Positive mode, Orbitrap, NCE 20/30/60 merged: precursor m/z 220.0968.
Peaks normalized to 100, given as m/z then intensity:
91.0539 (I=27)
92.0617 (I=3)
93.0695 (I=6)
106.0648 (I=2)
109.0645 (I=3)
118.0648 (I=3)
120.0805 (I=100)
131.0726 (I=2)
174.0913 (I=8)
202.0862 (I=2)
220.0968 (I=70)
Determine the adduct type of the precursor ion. [M+H]+. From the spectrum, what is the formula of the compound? C12H13NO3. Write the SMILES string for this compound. Cc1ccccc1N1CC(C(=O)O)CC1=O.
